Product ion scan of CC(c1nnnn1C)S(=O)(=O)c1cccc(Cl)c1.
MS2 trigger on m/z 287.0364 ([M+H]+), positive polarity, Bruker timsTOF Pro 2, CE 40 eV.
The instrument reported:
ABUNDANT [30-100%]: 158.9671 [C6H4ClOS+] 68.0500 112.0748 130.9718 [C5H4ClS+] 69.0578. LESS ABUNDANT [5-30%]: 111.0670 [C4H7N4+] 111.0000 [C6H4Cl+] 77.0395 [C6H5+] 176.9775 [C6H6ClO2S+]. LOW ABUNDANCE [0-5%]: 114.9942 96.0026 [C5H4S+] 86.9999 244.0211.
